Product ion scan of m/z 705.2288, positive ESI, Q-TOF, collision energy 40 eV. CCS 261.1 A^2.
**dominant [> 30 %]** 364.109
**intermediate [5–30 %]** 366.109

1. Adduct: [2M+Na]+
2. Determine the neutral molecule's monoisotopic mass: 341.1198
3. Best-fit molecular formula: C18H19N3O2S
4. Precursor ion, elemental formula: C36H38N6NaO4S2+
